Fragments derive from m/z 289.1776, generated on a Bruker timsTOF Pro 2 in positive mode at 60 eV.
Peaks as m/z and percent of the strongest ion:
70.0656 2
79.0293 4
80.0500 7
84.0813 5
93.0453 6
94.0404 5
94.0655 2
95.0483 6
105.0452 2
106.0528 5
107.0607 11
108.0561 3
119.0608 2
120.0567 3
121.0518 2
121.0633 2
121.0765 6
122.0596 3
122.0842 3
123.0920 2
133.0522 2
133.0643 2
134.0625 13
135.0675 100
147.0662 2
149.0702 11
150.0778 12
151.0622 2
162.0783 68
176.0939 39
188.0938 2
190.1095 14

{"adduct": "[M+H]+", "formula": "C14H20N6O", "smiles": "CCC(=O)N1CCCN(c2ccc3nnc(C)n3n2)CC1"}
